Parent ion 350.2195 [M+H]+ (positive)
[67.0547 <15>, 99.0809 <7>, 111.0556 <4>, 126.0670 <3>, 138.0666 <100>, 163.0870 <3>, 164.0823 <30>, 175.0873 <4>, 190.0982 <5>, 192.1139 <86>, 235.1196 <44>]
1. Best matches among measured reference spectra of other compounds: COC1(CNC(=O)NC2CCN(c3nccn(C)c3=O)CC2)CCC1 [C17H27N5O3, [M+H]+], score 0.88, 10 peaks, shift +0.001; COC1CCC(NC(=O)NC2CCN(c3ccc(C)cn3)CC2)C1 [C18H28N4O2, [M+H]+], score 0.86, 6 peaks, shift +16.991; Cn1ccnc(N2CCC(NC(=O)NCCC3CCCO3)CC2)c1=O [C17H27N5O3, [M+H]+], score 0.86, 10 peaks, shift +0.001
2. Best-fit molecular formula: C17H27N5O3
3. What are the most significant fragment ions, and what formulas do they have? 235.1196 C11H15N4O2+, 192.1139 C10H14N3O+, 164.0823 C8H10N3O+, 138.0666 C6H8N3O+, 67.0547 C5H7+
4. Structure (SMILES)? COCC(NC(=O)NC1CCN(c2nccn(C)c2=O)CC1)C1CC1
5. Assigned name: 3-(1-cyclopropyl-2-methoxyethyl)-1-[1-(4-methyl-3-oxo-3,4-dihydropyrazin-2-yl)piperidin-4-yl]urea
6. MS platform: Bruker timsTOF Pro 2
7. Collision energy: 40 eV
8. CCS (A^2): 183.2
